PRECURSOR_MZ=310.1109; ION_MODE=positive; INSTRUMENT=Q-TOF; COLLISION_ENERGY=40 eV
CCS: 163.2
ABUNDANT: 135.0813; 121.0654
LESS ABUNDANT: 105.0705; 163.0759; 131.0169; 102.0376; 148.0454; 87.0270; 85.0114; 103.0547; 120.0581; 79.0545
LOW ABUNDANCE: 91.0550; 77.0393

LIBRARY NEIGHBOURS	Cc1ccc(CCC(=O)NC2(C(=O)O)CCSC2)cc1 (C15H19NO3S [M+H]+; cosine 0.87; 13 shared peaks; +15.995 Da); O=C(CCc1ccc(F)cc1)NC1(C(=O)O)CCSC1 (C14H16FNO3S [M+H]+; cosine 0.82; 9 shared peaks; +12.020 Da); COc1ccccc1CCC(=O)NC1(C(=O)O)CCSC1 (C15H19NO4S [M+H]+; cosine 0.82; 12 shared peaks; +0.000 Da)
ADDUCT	[M+H]+
NEUTRAL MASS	309.1035
CANDIDATE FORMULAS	C15H19NO4S (+0.5 ppm), C18H16ClN3 (+1.1 ppm), C10H17ClF5N3 (+1.6 ppm), C8H16F5N5S (-3.3 ppm), C12H21Cl2N3O2 (+8.2 ppm); 42 CHNOPSFCl formulas within 10 ppm
FORMULA	C15H19NO4S
FRAGMENTS	163.0759 C10H11O2+; 135.0813 C9H11O+; 131.0169 C5H7O2S+; 121.0654 C8H9O+; 105.0705 C8H9+
SMILES	COc1cccc(CCC(=O)NC2(C(=O)O)CCSC2)c1
NAME	3-[3-(3-methoxyphenyl)propanamido]thiolane-3-carboxylic acid
